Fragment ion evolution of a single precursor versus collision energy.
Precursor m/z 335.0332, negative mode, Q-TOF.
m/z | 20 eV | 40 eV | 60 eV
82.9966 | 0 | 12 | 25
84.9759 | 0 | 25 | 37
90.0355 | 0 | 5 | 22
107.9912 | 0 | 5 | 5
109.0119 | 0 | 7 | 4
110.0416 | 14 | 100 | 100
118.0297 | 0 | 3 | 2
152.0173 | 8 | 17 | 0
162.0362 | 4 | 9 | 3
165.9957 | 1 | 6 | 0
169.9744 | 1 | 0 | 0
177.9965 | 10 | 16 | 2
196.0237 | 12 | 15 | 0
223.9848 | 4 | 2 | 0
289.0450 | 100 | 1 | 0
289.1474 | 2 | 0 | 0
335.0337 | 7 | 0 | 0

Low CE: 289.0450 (C14H10FN2O2S-) most intense. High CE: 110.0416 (C6H5FN-) most intense.
1. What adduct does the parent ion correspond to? [M-H]-
2. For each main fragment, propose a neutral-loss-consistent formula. 289.0450 C14H10FN2O2S-; 196.0237 C9H7FNOS-; 177.9965 C8H4NO2S-; 152.0173 C7H6NOS-; 110.0416 C6H5FN-; 84.9759 C3HOS-; 82.9966 C4H3S-
3. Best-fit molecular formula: C15H13FN2O2S2
4. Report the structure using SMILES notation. O=C(Nc1cccc(F)c1)C1CSCN1C(=O)c1ccsc1
